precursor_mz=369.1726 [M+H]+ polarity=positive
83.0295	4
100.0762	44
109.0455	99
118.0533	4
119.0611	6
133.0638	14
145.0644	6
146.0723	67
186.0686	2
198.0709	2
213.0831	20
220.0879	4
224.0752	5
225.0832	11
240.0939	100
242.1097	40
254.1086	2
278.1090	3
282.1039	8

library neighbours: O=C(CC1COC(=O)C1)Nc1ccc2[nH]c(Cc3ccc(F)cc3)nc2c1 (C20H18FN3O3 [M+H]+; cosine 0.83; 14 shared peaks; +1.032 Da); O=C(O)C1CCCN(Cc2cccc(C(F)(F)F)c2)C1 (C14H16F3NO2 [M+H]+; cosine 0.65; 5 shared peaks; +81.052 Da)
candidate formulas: C20H21FN4O2 (+1.3 ppm), C19H26ClFN2O2 (-3.7 ppm), C20H24N4OS (-4.8 ppm), C20H26F2O2S (+8.6 ppm), C14H28N2O7S (+9.8 ppm); 73 CHNOPSFCl formulas within 10 ppm
formula: C20H21FN4O2
precursor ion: C20H22FN4O2+
fragments: 240.0939 C14H11FN3+, 109.0455 C7H6F+, 100.0762 C5H10NO+
smiles: CNC(=O)CCCC(=O)Nc1ccc2[nH]c(Cc3ccc(F)cc3)nc2c1
name: N'-{2-[(4-fluorophenyl)methyl]-1H-1,3-benzodiazol-5-yl}-N-methylpentanediamide
instrument: Bruker timsTOF Pro 2
collision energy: 60 eV
ccs: 199.8
